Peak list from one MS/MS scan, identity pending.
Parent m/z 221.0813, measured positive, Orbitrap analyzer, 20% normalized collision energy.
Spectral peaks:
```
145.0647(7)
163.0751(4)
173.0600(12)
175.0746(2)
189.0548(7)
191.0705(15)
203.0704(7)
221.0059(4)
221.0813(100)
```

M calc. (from [M+H-H2O]+): 221.0813 + 17.0033 = 238.0846 Da
We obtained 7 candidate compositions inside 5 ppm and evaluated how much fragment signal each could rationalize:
C12H14O5 +2.0 ppm, 96%
C9H15FO6 -2.8 ppm, 0%
C10H16F2O2S +2.9 ppm, 55%
C13H10N4O -3.7 ppm, 0%
In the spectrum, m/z 173.0600 is attributed to C11H9O2+ from C12H14O5, which C10H16F2O2S cannot reproduce.
C12H14O5 was retained as the molecular formula: +2.0 ppm, RDBE 6, best fragment agreement.
How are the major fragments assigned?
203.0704 C12H11O3+, loss of water (H2O)
191.0705 C11H11O3+, loss of formaldehyde (CH2O)
189.0548 C11H9O3+, loss of methanol (CH4O)
173.0600 C11H9O2+, loss of CH4O2
145.0647 C10H9O+, loss of C2H4O3
Assigned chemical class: Benzenoids / Tetralins
The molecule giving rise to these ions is COc1cc2c(c(O)c1CO)C(=O)CCC2O (C12H14O5).
